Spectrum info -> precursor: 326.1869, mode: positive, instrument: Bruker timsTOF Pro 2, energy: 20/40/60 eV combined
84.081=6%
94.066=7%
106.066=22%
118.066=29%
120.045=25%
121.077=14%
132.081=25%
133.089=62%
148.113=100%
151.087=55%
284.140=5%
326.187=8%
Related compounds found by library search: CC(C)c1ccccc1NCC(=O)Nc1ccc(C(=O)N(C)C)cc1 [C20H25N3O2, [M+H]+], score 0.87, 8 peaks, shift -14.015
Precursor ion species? [M+H]+
Anyone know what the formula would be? C19H23N3O2
Peak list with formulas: 151.087 C8H11N2O+; 148.113 C10H14N+; 133.089 C9H11N+; 120.045 C7H6NO+; 118.066 C8H8N+
Write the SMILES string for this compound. CNC(=O)c1ccc(NC(=O)CNc2ccccc2C(C)C)cc1
